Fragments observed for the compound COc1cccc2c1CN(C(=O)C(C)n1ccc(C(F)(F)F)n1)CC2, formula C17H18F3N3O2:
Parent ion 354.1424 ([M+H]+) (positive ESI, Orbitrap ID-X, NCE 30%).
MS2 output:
| m/z | rel. int. | ion |
|---|---|---|
| 147.0803 | 285 | C10H11O+ |
| 162.0911 | 999 | C10H12NO+ |
| 163.0476 | 462 | C6H6F3N2+ |
| 164.1069 | 243 | C10H14NO+ |
| 190.1225 | 528 | C12H16NO+ |
| 200.1068 | 225 | C13H14NO+ |
| 218.1176 | 66 | C13H16NO2+ |
| 354.1414 | 91 | C17H19F3N3O2+ |
